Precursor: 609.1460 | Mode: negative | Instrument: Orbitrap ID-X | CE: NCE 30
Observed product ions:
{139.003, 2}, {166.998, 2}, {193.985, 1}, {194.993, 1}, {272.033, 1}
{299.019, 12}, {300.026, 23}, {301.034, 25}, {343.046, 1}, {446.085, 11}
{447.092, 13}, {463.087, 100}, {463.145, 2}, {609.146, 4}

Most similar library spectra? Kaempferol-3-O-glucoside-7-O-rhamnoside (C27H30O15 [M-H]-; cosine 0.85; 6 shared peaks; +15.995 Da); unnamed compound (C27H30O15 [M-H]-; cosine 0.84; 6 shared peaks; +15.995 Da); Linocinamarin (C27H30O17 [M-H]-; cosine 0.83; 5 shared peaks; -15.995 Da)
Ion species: [M-H]-
Possible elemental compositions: C27H30O16 (-0.2 ppm), C30H29ClFN4O5P (-2.5 ppm), C29H30ClF3N2O5S (+2.7 ppm); 503 CHNOPSFCl formulas within 5 ppm
Best-fit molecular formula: C27H30O16
Note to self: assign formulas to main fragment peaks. 463.087 C21H19O12-; 447.092 C21H19O11-; 446.085 C21H18O11-; 301.034 C15H9O7-; 300.026 C15H8O7-; 299.019 C15H7O7-
What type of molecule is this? Phenylpropanoids and polyketides > Flavonoids
Natural-product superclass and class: Shikimates and Phenylpropanoids / Flavonoids / Flavonols
Give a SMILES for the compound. CC1OC(Oc2cc(O)c3c(=O)c(OC4OC(CO)C(O)C(O)C4O)c(-c4ccc(O)cc4)oc3c2O)C(O)C(O)C1O
Which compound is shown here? Sinocrassoside C1
Which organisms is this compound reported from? Sinocrassula indica, Sedum sarmentosum
